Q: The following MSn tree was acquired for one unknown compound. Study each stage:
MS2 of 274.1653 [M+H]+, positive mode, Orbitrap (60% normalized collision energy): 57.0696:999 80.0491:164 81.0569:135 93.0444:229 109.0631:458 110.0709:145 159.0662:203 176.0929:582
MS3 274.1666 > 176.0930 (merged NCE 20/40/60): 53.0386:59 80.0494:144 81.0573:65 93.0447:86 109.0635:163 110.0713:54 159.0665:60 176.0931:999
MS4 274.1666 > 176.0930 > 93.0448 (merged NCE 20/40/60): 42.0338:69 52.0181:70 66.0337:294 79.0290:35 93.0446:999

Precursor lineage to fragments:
C14H20N5O+ -(C6H10O)-> C8H10N5+ -(C3H5N3)-> C5H5N2+
Q: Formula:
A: C14H19N5O
Q: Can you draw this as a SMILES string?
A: Cc1ccc(-n2nccc2NC(=O)CC(C)(C)C)nn1
Q: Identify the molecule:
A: 3,3-dimethyl-N-[1-(6-methylpyridazin-3-yl)-1H-pyrazol-5-yl]butanamide
